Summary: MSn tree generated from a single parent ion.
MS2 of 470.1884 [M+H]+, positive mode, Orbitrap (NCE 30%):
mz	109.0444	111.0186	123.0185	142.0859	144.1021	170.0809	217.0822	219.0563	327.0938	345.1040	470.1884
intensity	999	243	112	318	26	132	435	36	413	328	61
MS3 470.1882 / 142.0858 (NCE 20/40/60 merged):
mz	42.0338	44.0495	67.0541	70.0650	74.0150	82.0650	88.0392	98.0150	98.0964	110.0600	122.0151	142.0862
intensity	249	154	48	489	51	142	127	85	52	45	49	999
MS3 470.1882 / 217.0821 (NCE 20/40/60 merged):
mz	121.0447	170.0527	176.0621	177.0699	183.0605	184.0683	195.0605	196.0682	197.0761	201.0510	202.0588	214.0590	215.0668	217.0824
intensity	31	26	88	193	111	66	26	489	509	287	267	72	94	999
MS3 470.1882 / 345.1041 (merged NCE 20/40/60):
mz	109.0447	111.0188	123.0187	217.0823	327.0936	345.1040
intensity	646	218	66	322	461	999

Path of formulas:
C25H26F2N3O4+, minus C18H14F2N2O2 gives C7H12NO2+
Q: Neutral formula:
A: C25H25F2N3O4
Q: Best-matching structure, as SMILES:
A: COC(=O)C1CCN(C(=O)c2cn(Cc3cccc(F)c3)nc2OCc2cccc(F)c2)CC1
